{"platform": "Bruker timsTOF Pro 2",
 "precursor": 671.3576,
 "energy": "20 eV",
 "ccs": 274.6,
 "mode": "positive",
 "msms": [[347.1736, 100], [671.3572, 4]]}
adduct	[2M+Na]+
formula	C20H24N2O2
